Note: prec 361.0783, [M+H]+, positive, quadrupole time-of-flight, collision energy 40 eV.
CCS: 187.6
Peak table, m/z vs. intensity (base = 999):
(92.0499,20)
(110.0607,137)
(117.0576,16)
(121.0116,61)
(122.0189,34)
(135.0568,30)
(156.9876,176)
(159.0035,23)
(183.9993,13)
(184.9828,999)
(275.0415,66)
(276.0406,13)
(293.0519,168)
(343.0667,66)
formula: C18H17ClN2O2S
groups: amide; thioether; benzene ring; aryl chloride
smiles: CSc1ccc(Cl)c(C(=O)Nc2cccc(NC(=O)C3CC3)c2)c1
